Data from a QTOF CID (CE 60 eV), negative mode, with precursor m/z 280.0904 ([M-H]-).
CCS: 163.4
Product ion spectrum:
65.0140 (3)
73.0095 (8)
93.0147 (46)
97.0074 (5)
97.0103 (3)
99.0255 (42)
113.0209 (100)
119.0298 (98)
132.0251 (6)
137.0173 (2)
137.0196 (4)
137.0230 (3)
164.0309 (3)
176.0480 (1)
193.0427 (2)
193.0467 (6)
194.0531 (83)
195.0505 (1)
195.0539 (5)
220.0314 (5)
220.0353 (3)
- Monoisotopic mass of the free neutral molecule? 281.0976
- What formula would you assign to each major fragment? 194.0531 C9H6F2N3-, 113.0209 C6H3F2-, 93.0147 C6H2F-
- What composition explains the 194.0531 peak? C9H6F2N3-
- Suggest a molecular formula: C13H13F2N3O2
- Anyone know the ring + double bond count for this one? 8
- Functional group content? amide, benzene ring, pyrazole, aryl fluoride
- Putative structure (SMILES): CCOCC(=O)Nc1cc(-c2cccc(F)c2F)n[nH]1
- Compound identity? N-[3-(2,3-difluorophenyl)-1H-pyrazol-5-yl]-2-ethoxyacetamide
